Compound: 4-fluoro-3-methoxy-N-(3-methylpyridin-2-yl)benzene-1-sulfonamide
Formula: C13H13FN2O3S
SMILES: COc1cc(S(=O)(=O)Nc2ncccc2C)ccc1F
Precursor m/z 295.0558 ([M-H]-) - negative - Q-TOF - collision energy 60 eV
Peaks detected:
200.039 37
188.052 26
164.051 67
162.036 50
150.036 16
149.028 12
144.045 21
136.020 100
126.012 9
125.031 77
116.050 8
116.014 14
110.017 87 C6H3FO-
107.061 22 C6H7N2-
105.035 13 C7H5O-
89.004 10 C6HO-
CCS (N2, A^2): 164.8
